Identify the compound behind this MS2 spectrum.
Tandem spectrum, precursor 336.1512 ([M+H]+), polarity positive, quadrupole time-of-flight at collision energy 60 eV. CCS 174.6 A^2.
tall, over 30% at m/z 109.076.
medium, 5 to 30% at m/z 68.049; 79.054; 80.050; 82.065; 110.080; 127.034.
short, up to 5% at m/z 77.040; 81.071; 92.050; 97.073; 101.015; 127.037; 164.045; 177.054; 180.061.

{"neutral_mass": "335.1445", "precursor_ion": "C17H20F2N3O2+", "fragments": "127.034 C7H5F2+; 109.076 C6H9N2+; 82.065 C5H8N+; 80.050 C5H6N+; 68.049 C4H6N+", "formula": "C17H19F2N3O2", "rdbe": "9", "groups": "amide, alcohol, benzene ring, pyrrolidine, pyrazole, aryl fluoride", "smiles": "Cc1cc(C)n(CC(=O)N2CC(O)CC2c2ccc(F)c(F)c2)n1"}
